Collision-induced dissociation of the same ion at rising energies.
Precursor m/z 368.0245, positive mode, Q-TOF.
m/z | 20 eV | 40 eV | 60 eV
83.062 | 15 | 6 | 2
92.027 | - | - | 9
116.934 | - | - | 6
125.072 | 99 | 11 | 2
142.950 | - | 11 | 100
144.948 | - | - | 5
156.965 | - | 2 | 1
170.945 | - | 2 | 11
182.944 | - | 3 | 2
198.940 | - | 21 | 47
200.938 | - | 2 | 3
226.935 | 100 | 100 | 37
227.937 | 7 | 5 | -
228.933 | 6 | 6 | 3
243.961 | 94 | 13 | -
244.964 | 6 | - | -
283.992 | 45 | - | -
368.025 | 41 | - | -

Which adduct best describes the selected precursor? [M+H]+. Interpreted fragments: 283.992 C11H11BrNO3+, 243.961 C8H7BrNO3+, 226.935 C8H4BrO3+, 198.940 C7H4BrO2+, 170.945 C6H4BrO+, 125.072 C6H9N2O+, 83.062 C4H7N2+. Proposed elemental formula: C14H14BrN3O4. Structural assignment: O=C(O)c1cc(Br)cc(C(=O)NC(C)(C)c2noc(C)n2)c1.
